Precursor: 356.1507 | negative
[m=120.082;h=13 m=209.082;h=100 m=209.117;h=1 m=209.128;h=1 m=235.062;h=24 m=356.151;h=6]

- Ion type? [M-H]-
- Formula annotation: C21H19N5O
- Double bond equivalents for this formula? 15
- Write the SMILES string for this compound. c1(-c2nc3ccccn3c2NC(=O)Nc2ccc(C)c(C)c2)ccncc1
- Compound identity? 1-(3,4-DIMETHYLPHENYL)-3-[2-(PYRIDIN-4-YL)IMIDAZO[1,2-A]PYRIDIN-3-YL]UREA
- MS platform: Orbitrap ID-X, MSn scans merged into one pseudo-MS2
- Which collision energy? stepped or merged NCE 20/30/40/60
